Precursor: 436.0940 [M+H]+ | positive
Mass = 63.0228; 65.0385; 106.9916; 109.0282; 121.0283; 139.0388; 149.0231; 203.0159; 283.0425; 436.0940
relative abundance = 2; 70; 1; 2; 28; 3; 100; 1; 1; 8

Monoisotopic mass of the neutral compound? 435.0864
Formula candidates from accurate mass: C11H18F4N7O3PS (+0.4 ppm), C21H20F2NO3PS (-0.5 ppm), C20H16F3N3O3S (+0.6 ppm), C14H21N5O7S2 (-3.5 ppm), C13H21Cl2F2N5O5 (-4.7 ppm); 135 CHNOPSFCl formulas within 5 ppm
Based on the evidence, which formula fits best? C20H16F3N3O3S
Exercise: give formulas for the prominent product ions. 121.0283 C7H5O2+, 65.0385 C5H5+
Structure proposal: O=C(c1ccc2c(c1)OCO2)N1CCN(c2nc3c(C(F)(F)F)cccc3s2)CC1
Instrument: Orbitrap ID-X, MSn scans merged into one pseudo-MS2
Energy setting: NCE 20/30/40/60 merged
